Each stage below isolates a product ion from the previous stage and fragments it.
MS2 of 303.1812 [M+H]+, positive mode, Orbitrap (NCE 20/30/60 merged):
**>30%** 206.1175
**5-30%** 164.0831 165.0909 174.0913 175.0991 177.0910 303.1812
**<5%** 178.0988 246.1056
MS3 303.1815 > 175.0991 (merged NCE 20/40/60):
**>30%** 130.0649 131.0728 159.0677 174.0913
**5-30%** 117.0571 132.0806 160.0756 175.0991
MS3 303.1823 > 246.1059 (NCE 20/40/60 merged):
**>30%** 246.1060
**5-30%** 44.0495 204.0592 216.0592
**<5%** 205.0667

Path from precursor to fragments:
C16H23N4O2+ -(C5H10N3O)-> C11H13NO+
- Candidate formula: C16H22N4O2
- Suggested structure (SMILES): COc1cc2c(cc1OC)CCN(Cc1nnc(C)n1C)C2
